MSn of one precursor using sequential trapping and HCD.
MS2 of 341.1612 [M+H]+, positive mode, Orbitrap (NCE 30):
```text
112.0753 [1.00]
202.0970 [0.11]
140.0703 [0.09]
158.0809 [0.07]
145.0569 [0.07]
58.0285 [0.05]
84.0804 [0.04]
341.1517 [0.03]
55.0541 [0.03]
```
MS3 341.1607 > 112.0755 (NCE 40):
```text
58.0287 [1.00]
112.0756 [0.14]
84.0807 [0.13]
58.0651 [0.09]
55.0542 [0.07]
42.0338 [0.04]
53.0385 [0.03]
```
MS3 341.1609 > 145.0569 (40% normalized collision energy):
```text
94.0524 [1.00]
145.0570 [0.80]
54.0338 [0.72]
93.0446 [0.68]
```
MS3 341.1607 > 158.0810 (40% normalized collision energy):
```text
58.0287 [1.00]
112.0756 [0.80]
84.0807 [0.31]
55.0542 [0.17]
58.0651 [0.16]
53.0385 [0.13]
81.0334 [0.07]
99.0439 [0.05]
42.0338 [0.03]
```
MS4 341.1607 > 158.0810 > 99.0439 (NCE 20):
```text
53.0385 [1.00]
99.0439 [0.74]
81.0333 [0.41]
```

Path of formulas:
C18H21N4O3+ -(C12H11N3O2)-> C6H10NO+
Formula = C18H20N4O3
Smiles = n1oc(C2(C(=O)NC)CCC2)nc1-c1ccc(N2CCCC2=O)cc1
